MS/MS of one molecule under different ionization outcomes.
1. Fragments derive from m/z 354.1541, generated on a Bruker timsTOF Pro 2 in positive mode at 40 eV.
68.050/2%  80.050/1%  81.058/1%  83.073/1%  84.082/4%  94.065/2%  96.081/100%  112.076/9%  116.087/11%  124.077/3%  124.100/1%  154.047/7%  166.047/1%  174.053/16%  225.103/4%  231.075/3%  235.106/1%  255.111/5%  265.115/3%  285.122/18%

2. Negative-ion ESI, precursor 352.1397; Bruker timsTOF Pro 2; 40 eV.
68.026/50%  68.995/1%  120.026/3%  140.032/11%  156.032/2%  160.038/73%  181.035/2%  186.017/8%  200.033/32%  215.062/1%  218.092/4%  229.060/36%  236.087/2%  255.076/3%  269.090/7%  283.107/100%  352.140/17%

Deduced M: 353.1468 from 354.1541 as [M+H]+, 353.1470 from 352.1397 as [M-H]-.
Empirical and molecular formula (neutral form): C16H18F3N5O
Fragment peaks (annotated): from the [M+H]+ precursor, 285.122 C14H16F3N2O+; 255.111 C13H14F3N2+; 174.053 C8H7F3N+; 112.076 C6H10NO+; 96.081 C6H10N+
Propose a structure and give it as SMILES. O=C(CN1CCCC(n2ccnn2)C1)Nc1ccccc1C(F)(F)F
